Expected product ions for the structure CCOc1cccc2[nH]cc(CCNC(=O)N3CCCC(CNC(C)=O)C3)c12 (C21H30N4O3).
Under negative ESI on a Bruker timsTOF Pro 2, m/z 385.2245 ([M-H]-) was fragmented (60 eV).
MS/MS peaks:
Tall (above 30% of base peak)	144.046 [C9H6NO-], 145.053, 155.119 [C8H15N2O-], 157.053
Medium (5-30%)	153.104 [C8H13N2O-]
Short (below 5%)	131.038, 158.069
Ion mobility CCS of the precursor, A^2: 187.8
